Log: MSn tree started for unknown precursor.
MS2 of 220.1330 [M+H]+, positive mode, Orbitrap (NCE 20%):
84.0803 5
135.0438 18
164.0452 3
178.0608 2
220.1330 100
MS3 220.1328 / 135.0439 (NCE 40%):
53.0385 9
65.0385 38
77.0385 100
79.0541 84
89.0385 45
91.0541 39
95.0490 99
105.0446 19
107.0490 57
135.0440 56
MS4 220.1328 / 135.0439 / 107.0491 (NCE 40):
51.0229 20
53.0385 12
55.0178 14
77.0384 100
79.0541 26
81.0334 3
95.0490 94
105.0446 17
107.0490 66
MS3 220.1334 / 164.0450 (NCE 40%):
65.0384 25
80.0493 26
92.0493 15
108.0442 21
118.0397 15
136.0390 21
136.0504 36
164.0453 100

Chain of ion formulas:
C13H18NO2+, minus C5H11N gives C8H7O2+, minus CO gives C7H7O+
Best-fit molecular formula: C13H17NO2
What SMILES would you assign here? O=C(O)c1cccc(CN2CCCCC2)c1
